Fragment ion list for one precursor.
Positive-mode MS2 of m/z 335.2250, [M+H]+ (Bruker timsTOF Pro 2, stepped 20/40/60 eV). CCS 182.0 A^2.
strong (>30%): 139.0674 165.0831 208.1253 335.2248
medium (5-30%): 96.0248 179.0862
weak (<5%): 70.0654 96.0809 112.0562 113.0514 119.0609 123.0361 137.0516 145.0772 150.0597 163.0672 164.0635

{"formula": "C18H27FN4O", "smiles": "CC(C(=O)N1CCCCCC1)N1CCN(c2ncccc2F)CC1", "name": "1-(azepan-1-yl)-2-[4-(3-fluoropyridin-2-yl)piperazin-1-yl]propan-1-one"}
